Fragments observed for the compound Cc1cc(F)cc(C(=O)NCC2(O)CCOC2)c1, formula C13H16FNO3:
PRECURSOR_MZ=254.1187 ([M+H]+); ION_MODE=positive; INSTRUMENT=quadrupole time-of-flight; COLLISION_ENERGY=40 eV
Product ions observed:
83.0300 [87],
83.0501 [236] C5H7O+,
109.0456 [962] C7H6F+,
127.0566 [22],
137.0404 [1000] C8H6FO+
